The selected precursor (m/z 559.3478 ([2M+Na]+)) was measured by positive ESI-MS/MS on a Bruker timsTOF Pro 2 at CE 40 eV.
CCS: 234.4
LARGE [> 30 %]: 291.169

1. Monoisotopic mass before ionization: 268.1787
2. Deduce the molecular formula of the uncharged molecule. C14H24N2O3
